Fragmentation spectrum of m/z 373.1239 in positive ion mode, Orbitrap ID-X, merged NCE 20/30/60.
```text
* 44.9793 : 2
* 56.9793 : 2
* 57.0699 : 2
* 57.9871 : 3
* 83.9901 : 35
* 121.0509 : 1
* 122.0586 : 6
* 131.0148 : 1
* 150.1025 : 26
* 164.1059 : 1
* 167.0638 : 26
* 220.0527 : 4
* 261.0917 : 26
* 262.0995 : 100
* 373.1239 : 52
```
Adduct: [M+H]+
Neutral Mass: 372.1169
Formula: C17H17FN6OS
Groups: benzene ring, pyrazole, aryl fluoride
Smiles: CC(C)Cc1cc(-c2nn3c(COc4ccc(F)cc4)nnc3s2)n[nH]1
Name: 4-fluorophenyl [6-(3-isobutyl-1H-pyrazol-5-yl)[1,2,4]triazolo[3,4-b][1,3,4]thiadiazol-3-yl]methyl ether
